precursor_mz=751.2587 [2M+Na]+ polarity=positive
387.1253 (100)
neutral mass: 364.1358
formula: C20H20N4OS
precursor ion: C40H40N8NaO2S2+
instrument: Bruker timsTOF Pro 2
collision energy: 40 eV
ccs: 261.4
